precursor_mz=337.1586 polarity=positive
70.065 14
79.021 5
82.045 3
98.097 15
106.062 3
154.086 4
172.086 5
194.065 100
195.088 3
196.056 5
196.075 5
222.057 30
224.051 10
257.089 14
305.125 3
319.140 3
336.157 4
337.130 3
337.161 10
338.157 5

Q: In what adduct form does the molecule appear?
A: [M+H]+
Q: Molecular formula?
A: C17H24N2O3S
Q: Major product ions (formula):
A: 194.065 C10H12NOS+; 154.086 C8H12NO2+; 98.097 C6H12N+; 70.065 C4H8N+
Q: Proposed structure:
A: O=C(NC1CCCCC1O)C1CCCN1C(=O)Cc1cccs1
Q: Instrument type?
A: Bruker timsTOF Pro 2
Q: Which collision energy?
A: 20 eV
Q: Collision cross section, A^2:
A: 176.2
